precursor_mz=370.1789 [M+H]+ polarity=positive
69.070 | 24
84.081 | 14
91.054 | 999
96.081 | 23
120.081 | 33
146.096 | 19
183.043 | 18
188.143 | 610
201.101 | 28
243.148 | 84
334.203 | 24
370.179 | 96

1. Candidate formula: C20H24ClN5
2. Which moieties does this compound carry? tertiary amine; benzene ring; piperidine; pyrimidine; aryl chloride
3. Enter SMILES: CC1CCN(Cc2ccccc2)CC1N(C)c1nc(Cl)nc2[nH]ccc12
4. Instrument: Orbitrap ID-X
5. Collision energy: NCE 45%
